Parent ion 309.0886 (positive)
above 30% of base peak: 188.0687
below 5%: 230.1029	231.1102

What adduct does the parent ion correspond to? [M+H]+. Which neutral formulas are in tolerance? C12H15F3N2O2S (+2.2 ppm), C11H17ClF4O3 (+3.5 ppm), C10H19ClF2O6 (-8.1 ppm); 62 CHNOPSFCl formulas within 10 ppm. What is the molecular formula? C12H15F3N2O2S. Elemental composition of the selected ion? C12H16F3N2O2S+. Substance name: 1-methanesulfonyl-4-[3-(trifluoromethyl)phenyl]piperazine. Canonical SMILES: FC(F)(F)c1cccc(N2CCN(S(C)(=O)=O)CC2)c1. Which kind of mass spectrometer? Bruker timsTOF Pro 2. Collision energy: 40 eV. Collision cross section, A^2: 163.1.
